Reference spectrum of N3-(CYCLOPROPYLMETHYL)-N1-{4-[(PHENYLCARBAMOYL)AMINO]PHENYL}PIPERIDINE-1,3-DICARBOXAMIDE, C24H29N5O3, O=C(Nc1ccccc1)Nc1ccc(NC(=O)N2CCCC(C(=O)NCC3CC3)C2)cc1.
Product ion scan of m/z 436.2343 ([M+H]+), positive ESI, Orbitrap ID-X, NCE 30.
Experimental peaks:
55.054	474	C4H7+
84.081	75	C5H10N+
112.075	123	C6H10NO+
155.081	471	C7H11N2O2+
166.122	78	C10H16NO+
183.149	68	C10H19N2O+
209.128	999	C11H17N2O2+
365.160	25	C20H21N4O3+
